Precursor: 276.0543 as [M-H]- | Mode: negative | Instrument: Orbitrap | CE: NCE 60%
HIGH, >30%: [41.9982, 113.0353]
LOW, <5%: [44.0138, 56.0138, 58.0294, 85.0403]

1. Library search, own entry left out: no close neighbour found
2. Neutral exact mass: 277.0618
3. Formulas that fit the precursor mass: C13H12ClN3O2 (-0.8 ppm), C10H16Cl2F3N (+1.4 ppm), C9H10F3N5S (+2.4 ppm), C8H15ClF3N3S (-4.2 ppm), C9H13FN3O4P (-4.3 ppm); 18 CHNOPSFCl formulas within 5 ppm
4. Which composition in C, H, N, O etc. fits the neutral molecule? C13H12ClN3O2
5. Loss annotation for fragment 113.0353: C9H6ClN
6. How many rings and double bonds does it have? 9
7. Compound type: Imidazolidines
8. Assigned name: Necrostatin 2
9. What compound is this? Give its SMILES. CN1C(=O)NC(Cc2c[nH]c3c(Cl)cccc23)C1=O
